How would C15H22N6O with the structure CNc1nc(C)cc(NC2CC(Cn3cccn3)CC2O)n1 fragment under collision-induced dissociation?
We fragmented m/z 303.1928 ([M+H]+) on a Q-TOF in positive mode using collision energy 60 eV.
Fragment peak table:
# peak_mz,Relative intensity
189.114,20
175.099,14
151.099,25
139.099,91
123.080,36
122.072,83
109.066,20
95.061,100
83.061,52
81.046,51
79.055,34
77.040,80
CCS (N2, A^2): 173.4
